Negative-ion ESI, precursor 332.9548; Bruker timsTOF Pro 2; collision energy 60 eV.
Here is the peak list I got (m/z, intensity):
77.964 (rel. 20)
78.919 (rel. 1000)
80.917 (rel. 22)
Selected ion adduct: [M-H]-. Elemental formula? C10H11BrN2O4S. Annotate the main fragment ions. 78.919 Br-. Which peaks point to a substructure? 78.919 = bromide. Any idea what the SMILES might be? O=C(O)c1cc(Br)cc(NS(=O)(=O)N2CCC2)c1.
